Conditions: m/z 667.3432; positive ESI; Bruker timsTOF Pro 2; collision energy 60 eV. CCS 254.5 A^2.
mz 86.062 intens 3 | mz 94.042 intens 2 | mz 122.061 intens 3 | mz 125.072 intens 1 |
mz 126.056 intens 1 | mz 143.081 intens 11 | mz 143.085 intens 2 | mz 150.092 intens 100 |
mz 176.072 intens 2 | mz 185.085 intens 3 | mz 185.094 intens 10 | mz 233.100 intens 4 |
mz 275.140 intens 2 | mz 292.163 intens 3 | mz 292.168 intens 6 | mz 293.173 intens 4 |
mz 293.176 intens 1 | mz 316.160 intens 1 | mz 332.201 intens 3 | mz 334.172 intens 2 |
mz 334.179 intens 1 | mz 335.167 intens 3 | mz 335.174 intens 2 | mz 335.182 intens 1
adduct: [2M+H]+
formula: C17H23N3O4
fragments: 185.094 C8H13N2O3+, 150.092 C9H12NO+, 143.081 C6H11N2O2+, 122.061 C7H8NO+
smiles: N1(c2ccc(OCC)cc2)CC(C(=O)NCCNC(C)=O)CC1=O
name: N-(2-{[1-(4-ethoxyphenyl)-5-oxopyrrolidin-3-yl]formamido}ethyl)acetamide
